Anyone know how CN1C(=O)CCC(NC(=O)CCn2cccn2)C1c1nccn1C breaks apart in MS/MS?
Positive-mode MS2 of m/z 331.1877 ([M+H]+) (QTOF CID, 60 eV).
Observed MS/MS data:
69.0444; 19 [C3H5N2+]
83.0602; 72 [C4H7N2+]
95.0606; 38 [C5H7N2+]
96.0681; 32 [C5H8N2+]
109.0764; 56 [C6H9N2+]
110.0607; 16 [C6H8NO+]
121.0764; 18 [C7H9N2+]
123.0917; 41 [C7H11N2+]
127.0870; 26 [C6H11N2O+]
133.0762; 29 [C8H9N2+]
136.0873; 15 [C7H10N3+]
150.1030; 100 [C8H12N3+]
151.0882; 14 [C8H11N2O+]
161.0714; 15 [C9H9N2O+]
164.1184; 20 [C9H14N3+]
178.0978; 64 [C9H12N3O+]
